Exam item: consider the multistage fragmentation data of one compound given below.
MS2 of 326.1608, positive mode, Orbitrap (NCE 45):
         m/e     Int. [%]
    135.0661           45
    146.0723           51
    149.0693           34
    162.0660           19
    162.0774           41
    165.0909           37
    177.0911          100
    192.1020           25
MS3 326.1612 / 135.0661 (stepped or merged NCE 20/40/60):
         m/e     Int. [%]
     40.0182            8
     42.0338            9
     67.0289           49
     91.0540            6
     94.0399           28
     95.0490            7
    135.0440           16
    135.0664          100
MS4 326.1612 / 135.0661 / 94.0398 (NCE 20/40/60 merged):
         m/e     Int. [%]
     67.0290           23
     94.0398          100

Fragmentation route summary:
C17H20N5O2+, minus C11H13NO2 gives C6H7N4+, minus C2H3N gives C4H4N3+
In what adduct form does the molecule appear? [M+H]+. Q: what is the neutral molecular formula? C17H19N5O2. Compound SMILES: COc1cc2c(cc1OC)CN(c1nccn3c(C)nnc13)CC2.
